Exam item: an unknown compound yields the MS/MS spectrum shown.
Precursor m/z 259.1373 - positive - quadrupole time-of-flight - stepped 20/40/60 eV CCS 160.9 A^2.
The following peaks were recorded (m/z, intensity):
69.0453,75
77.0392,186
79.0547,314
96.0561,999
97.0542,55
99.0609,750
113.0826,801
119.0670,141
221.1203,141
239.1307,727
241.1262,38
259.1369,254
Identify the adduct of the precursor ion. [M+H]+
Monoisotopic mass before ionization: 258.1292
Precursor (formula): C11H17F2N4O+
List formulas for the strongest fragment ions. 241.1262 C11H15F2N4+, 239.1307 C11H16FN4O+, 221.1203 C11H14FN4+, 119.0670 C6H9F2+, 113.0826 C4H9N4+, 99.0609 C6H8F+, 96.0561 C4H6N3+, 79.0547 C6H7+
Peak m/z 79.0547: C6H7+
What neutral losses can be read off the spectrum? H2O (water) to 241.1262; FH (hydrogen fluoride) to 239.1307
Formula: C11H16F2N4O
Degrees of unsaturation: 5
Which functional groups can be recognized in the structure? amide
What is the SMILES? Cn1cnc(CNC(=O)C2CCC(F)(F)CC2)n1
